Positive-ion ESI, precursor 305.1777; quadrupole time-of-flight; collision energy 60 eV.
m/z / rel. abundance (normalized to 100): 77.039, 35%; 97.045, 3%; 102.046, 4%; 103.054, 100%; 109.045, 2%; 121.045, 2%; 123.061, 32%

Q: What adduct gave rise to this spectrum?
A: [M+H]+
Q: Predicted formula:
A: C16H21FN4O
Q: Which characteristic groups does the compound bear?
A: tertiary amine; benzene ring; aryl fluoride
Q: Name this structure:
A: 5-({cyclopropyl[2-(3-fluorophenyl)ethyl]amino}methyl)-N,N-dimethyl-1,2,4-oxadiazol-3-amine
Q: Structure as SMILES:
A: C(c1nc(N(C)C)no1)N(CCc1cccc(F)c1)C1CC1
